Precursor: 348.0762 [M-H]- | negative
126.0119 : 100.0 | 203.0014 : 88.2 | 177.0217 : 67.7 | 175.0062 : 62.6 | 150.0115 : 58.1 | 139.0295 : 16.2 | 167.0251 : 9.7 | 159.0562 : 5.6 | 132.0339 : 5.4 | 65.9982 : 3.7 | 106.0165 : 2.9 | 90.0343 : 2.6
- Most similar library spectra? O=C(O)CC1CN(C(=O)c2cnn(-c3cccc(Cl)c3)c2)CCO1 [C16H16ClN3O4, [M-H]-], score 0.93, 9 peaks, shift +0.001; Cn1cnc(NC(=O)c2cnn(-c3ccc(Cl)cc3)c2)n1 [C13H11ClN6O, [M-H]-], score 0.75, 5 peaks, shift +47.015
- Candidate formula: C16H16ClN3O4
- Which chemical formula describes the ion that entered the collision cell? C16H15ClN3O4-
- Write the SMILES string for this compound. O=C(O)CC1CN(C(=O)c2cnn(-c3ccc(Cl)cc3)c2)CCO1
- Which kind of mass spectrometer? Bruker timsTOF Pro 2
- CE: 60 eV
- CCS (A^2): 179.1
